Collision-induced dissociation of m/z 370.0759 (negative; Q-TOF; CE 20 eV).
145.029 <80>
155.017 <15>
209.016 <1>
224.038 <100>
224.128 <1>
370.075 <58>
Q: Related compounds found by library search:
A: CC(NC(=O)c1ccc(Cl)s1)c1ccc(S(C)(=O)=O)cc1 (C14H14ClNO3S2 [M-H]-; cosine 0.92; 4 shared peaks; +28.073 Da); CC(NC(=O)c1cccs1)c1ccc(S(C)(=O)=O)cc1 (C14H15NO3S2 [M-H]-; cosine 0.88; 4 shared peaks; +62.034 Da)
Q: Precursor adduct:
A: [M-H]-
Q: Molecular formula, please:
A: C19H17NO5S
Q: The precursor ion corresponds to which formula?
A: C19H16NO5S-
Q: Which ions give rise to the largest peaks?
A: 224.038 C10H10NO3S-; 155.017 C7H7O2S-; 145.029 C9H5O2-
Q: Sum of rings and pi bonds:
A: 12
Q: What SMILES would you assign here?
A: CC(NC(=O)c1cc(=O)c2ccccc2o1)c1ccc(S(C)(=O)=O)cc1
